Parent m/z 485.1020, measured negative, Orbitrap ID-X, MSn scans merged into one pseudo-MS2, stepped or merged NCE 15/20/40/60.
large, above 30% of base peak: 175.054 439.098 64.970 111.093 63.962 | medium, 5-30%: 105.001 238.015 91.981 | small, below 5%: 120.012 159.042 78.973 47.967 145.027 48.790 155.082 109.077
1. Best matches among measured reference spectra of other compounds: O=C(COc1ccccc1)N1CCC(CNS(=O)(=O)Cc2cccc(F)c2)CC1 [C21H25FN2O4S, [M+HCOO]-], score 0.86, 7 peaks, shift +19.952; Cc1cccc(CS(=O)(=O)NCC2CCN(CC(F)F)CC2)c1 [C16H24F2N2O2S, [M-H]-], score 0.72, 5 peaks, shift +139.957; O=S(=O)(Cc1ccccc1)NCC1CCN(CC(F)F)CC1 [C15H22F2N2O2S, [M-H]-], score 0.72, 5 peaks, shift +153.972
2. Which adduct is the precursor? [M+HCOO]-
3. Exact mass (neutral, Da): 440.1051
4. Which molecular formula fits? C17H23F3N2O4S2
5. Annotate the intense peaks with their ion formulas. 439.098 C17H22F3N2O4S2-, 175.054 C6H11N2O2S-, 111.093 C6H11N2-, 64.970 HO2S-, 63.962 O2S-
6. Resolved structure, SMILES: O=S(=O)(Cc1ccc(C(F)(F)F)cc1)NCC1CCN(S(=O)(=O)C2CC2)CC1
